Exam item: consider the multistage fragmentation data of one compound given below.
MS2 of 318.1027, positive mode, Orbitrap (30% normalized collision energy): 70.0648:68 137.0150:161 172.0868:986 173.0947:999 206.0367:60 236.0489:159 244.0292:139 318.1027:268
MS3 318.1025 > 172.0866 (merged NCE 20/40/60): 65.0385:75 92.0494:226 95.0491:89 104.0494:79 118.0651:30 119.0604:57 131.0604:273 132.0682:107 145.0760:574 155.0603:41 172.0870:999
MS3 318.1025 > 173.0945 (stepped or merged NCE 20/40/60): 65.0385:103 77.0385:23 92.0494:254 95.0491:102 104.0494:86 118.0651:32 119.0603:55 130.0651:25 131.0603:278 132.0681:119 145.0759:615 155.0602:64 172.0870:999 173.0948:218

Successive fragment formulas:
C14H16N5O2S+ -(C4H6N2O2S)-> C10H10N3+
C14H16N5O2S+ -(C4H5N2O2S)-> C10H11N3+
{"adduct": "[M+H]+", "formula": "C14H15N5O2S", "smiles": "Cc1cc(NS(=O)(=O)c2cnn(C)c2)n(-c2ccccc2)n1"}
